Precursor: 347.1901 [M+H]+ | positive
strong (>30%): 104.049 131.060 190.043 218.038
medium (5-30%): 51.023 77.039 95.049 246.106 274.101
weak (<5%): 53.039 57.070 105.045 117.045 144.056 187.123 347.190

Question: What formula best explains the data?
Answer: C18H26N4OS
Question: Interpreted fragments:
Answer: 218.038 C10H8N3OS+; 190.043 C9H8N3S+; 131.060 C8H7N2+; 95.049 C6H7O+; 77.039 C6H5+
Question: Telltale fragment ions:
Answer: 77.039 = phenyl
Question: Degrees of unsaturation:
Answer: 8
Question: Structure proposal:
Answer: CCCCNc1nc(SCC(=O)NC(C)CC)nc2ccccc12
Question: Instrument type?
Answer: Orbitrap ID-X, MSn scans merged into one pseudo-MS2
Question: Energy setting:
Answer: merged NCE 20/30/40/60
